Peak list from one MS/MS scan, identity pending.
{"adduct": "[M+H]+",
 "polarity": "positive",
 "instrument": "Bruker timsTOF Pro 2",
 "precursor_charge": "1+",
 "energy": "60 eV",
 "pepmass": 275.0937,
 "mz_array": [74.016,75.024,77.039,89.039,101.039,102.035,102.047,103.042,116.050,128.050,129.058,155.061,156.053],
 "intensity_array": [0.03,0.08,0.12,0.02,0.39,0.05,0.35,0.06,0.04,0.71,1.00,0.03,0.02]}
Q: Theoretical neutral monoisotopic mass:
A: 274.0855
Q: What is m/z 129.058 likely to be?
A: C9H7N+
Q: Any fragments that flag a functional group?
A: 77.039 = phenyl
Q: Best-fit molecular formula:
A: C16H10N4O
Q: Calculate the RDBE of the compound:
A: 14
Q: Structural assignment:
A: c1ccc(-c2noc(-c3cccc4cnccc34)n2)nc1
